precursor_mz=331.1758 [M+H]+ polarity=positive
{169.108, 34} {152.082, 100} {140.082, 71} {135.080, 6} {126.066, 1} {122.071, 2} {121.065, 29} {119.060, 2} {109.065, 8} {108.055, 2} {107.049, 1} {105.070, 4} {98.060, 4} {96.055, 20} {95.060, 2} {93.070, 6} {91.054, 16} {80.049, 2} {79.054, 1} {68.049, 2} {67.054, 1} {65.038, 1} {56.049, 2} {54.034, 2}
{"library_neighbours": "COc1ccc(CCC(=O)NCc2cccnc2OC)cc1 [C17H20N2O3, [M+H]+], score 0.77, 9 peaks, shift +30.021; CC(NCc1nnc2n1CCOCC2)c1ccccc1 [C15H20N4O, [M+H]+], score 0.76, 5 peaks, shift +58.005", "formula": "C17H22N4O3", "precursor_ion": "C17H23N4O3+", "fragments": "169.108 C7H13N4O+, 152.082 C7H10N3O+, 140.082 C6H10N3O+, 135.080 C9H11O+, 121.065 C8H9O+, 109.065 C7H9O+, 96.055 C4H6N3+, 91.054 C7H7+", "groups": "amide; methoxy; benzene ring", "smiles": "c12nnc(CNC(=O)CCc3ccccc3OC)n1CCOCC2", "instrument": "Orbitrap ID-X", "collision_energy": "NCE 60"}
